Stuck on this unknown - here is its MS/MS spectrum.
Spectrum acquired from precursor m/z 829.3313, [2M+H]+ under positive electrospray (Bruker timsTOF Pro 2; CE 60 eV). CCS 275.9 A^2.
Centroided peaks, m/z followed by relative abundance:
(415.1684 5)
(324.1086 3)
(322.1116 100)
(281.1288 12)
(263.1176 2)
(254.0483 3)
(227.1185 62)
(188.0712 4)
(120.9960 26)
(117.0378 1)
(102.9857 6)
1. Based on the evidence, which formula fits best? C22H26N2O4S
2. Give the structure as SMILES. Cc1ccc(C(=O)Nc2ccccc2)cc1NC(=O)CCS(=O)(=O)C1CCCC1
3. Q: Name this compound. 3-[3-(cyclopentanesulfonyl)propanamido]-4-methyl-N-phenylbenzamide
